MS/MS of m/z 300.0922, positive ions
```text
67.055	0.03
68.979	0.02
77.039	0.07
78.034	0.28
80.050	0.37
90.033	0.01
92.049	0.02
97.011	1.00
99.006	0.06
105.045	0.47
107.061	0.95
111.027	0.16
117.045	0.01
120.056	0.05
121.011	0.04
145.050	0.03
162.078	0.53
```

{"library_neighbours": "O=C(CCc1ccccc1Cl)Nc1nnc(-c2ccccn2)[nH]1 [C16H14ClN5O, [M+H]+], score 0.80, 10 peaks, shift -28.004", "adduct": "[M+H]+", "formula": "C14H13N5OS", "precursor_ion": "C14H14N5OS+", "smiles": "O=C(CCc1ccsc1)Nc1nnc(-c2ccccn2)[nH]1", "instrument": "Bruker timsTOF Pro 2", "collision_energy": "60 eV", "ccs": "169.4"}
